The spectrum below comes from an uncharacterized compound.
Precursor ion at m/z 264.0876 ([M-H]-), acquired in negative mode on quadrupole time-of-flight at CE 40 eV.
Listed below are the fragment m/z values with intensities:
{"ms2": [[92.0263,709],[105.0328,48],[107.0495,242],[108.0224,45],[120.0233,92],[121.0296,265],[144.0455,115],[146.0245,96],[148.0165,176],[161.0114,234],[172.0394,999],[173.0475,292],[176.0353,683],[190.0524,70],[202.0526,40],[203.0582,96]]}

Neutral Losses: C4H8O2 (C4H8O2) to 176.0353
Formula: C13H15NO5
Smiles: COc1ccc(C(=O)NC2(C(=O)O)CC2)c(OC)c1
